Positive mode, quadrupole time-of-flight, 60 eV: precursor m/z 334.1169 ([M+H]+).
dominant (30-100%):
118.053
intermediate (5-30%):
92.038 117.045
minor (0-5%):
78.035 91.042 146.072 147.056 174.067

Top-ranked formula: C17H14F3N3O. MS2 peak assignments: 174.067 C9H8N3O+, 147.056 C8H7N2O+, 146.072 C8H8N3+, 118.053 C7H6N2+, 117.045 C7H5N2+. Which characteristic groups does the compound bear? amide, benzene ring, pyridine, imidazole, trifluoromethyl. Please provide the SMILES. CN(C(=O)c1ccc2nccn2c1)C(c1ccccc1)C(F)(F)F.
